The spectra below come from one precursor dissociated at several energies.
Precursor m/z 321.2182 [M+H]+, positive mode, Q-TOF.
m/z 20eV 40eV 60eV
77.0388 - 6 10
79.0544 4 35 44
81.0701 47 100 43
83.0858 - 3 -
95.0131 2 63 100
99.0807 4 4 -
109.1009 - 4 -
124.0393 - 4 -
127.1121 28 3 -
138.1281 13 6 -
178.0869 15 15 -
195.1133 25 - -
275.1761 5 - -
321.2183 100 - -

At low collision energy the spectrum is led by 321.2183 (C18H29N2O3+); at high energy, 95.0131 (C5H3O2+) takes over.
1. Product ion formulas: 195.1133 C10H15N2O2+, 178.0869 C10H12NO2+, 138.1281 C9H16N+, 127.1121 C8H15O+, 95.0131 C5H3O2+, 81.0701 C6H9+, 79.0544 C6H7+, 77.0388 C6H5+
2. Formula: C18H28N2O3
3. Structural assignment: CCOC1CC(NC2CCN(C(=O)c3ccoc3)CC2)C1(C)C
